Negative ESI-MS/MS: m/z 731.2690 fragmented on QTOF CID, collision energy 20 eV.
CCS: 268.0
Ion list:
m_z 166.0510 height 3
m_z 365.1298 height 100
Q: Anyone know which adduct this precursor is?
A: [2M-H]-
Q: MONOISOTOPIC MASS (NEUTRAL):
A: 366.1380
Q: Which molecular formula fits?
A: C21H19FN2O3
Q: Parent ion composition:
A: C42H37F2N4O6-
Q: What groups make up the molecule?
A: amide, phenol, methoxy, benzene ring, indole, aryl fluoride
Q: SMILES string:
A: COc1ccc(C(=O)N2CC=C(c3c[nH]c4cc(F)ccc34)CC2)c(O)c1
Q: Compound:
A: 2-[4-(6-fluoro-1H-indol-3-yl)-1,2,3,6-tetrahydropyridine-1-carbonyl]-5-methoxyphenol
